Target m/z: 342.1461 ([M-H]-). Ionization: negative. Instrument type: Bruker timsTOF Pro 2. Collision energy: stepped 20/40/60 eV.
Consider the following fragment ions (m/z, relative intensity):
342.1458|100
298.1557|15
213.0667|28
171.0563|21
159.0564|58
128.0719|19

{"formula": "C18H21N3O4", "groups": "carboxylic acid; amide; benzene ring; piperidine; pyrimidine", "smiles": "O=C(O)C1CCCN(C(=O)CCCc2nc3ccccc3c(=O)[nH]2)C1"}
